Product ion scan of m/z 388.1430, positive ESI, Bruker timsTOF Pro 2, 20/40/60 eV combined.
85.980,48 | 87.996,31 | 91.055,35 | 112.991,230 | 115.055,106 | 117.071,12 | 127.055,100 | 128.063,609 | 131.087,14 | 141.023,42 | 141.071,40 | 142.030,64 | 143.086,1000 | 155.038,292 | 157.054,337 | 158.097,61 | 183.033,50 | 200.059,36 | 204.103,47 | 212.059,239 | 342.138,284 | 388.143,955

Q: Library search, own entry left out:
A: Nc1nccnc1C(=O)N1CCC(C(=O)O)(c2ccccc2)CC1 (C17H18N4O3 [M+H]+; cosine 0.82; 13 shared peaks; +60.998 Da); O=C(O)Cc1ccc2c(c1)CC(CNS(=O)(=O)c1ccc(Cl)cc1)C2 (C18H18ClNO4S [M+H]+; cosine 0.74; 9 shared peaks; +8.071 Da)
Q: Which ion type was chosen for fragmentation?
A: [M+H]+
Q: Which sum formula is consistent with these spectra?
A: C20H22ClN3O3
Q: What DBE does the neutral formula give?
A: 11
Q: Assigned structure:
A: CC(C)c1ncc(Cl)c(C(=O)N2CCC(C(=O)O)(c3ccccc3)CC2)n1
